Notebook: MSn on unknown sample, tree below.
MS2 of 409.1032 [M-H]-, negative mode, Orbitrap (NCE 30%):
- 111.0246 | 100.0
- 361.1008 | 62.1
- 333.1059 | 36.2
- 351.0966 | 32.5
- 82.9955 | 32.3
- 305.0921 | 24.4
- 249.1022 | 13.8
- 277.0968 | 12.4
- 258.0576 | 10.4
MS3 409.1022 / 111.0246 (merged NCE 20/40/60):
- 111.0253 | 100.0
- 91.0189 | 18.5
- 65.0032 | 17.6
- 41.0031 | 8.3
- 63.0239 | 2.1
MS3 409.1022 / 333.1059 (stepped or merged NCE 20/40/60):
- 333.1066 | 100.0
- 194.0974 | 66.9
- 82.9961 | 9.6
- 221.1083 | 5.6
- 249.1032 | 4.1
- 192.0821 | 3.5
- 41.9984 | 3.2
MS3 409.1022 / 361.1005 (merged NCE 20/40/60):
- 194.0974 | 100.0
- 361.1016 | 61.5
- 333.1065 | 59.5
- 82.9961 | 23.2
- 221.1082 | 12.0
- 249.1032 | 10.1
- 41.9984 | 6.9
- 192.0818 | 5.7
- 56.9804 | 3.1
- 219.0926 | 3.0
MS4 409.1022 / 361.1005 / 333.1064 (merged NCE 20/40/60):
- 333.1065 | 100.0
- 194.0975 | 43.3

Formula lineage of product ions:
C22H18FN2O3S-, minus C13H15FN2O3S gives C9H3-
C22H18FN2O3S-, minus C2HFO2 gives C20H17N2OS-
C22H18FN2O3S-, minus CHFO gives C21H17N2O2S-, minus CO gives C20H17N2OS-
1. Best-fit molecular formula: C22H19FN2O3S
2. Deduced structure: c12ccc(NC(=O)COc3ccccc3F)cc1CN(C(=O)c1cccs1)CC2
